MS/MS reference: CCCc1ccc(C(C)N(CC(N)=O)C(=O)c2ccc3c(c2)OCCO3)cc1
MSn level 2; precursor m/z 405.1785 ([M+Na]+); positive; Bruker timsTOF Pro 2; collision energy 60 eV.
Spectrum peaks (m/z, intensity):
BEGIN PEAKS
  (105.070,1000) C8H9+
  (147.117,415)
  (91.054,227) C7H7+
  (119.084,204)
  (117.072,179) C9H9+
  (119.087,145) C9H11+
  (110.099,99)
  (122.080,59)
  (123.081,59)
  (94.074,50)
  (79.056,46) C6H7+
  (107.074,43)
  (163.122,31)
END PEAKS
Collision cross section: 207.2
